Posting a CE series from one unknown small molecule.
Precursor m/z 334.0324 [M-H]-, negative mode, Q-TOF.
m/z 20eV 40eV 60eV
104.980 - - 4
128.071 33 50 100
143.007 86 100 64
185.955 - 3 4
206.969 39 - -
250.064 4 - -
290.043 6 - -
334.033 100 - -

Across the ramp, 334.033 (C13H14ClFNO4S-) is the base peak at the low end and 128.071 (C6H10NO2-) at the high end.
Key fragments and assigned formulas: 206.969 C7H5ClFO2S-; 143.007 C7H5ClF-; 128.071 C6H10NO2-
Based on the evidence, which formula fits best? C13H15ClFNO4S
Molecule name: 1-[(2-chloro-6-fluorophenyl)methanesulfonyl]piperidine-2-carboxylic acid
What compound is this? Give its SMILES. O=C(O)C1CCCCN1S(=O)(=O)Cc1c(F)cccc1Cl
